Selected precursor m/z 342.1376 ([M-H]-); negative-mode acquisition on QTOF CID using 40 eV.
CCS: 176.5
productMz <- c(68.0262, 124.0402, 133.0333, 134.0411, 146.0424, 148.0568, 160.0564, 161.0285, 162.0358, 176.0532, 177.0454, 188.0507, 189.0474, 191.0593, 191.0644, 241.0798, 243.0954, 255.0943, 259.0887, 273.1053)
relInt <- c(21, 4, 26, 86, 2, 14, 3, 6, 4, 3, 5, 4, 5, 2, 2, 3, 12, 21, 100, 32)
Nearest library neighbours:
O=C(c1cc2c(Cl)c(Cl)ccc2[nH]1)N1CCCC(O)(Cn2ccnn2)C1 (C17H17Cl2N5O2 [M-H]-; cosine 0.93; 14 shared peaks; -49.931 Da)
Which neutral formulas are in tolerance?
C17H18FN5O2 (+1.2 ppm), C12H21F4N5S (-1.5 ppm), C9H22FN7O4S (+3.1 ppm); 48 CHNOPSFCl formulas within 10 ppm
Neutral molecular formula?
C17H18FN5O2
State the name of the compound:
1-(5-fluoro-1H-indole-2-carbonyl)-3-[(1H-1,2,3-triazol-1-yl)methyl]piperidin-3-ol
Structural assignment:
O=C(c1cc2cc(F)ccc2[nH]1)N1CCCC(O)(Cn2ccnn2)C1
